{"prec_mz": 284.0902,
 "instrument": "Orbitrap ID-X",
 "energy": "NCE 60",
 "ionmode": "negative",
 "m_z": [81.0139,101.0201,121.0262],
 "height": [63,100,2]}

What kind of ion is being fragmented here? [M-H]-
Formula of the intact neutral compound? C14H14F3NO2
Structural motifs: carboxylic acid; tertiary amine; benzene ring; piperidine; pyrrolidine; trifluoromethyl
Any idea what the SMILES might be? O=C(O)C12CN(Cc3ccccc3)CC1(C(F)(F)F)C2
Give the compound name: 3-Benzyl-5-(trifluoromethyl)-3-azabicyclo[3.1.0]hexane-1-carboxylic acid
